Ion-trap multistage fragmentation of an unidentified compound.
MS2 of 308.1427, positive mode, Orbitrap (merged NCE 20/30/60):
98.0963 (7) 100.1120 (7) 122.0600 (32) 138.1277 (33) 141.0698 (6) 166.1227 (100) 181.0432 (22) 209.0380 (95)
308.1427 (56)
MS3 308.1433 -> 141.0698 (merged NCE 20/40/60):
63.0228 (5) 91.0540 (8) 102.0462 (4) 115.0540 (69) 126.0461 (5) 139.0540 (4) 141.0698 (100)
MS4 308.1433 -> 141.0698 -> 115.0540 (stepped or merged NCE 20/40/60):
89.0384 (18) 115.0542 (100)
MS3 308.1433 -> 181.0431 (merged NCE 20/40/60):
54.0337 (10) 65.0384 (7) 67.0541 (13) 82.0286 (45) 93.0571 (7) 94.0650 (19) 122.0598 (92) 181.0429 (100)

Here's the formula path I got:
C15H22N3O2S+ -(C7H13NO)-> C8H9N2OS+
- Adduct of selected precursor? [M+H]+
- Which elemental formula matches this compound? C15H21N3O2S
- Translate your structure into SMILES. Cc1cnc2n(c1=O)C(CC(=O)N1CCC(C)CC1)CS2
